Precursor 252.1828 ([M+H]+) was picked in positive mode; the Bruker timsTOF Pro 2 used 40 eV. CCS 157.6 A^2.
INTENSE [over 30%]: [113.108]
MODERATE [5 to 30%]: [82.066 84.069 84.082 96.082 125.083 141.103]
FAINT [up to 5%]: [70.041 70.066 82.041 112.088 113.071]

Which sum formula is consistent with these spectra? C12H21N5O
Predicted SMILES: CCC1C(=O)NCCN1Cc1ncnn1C(C)C
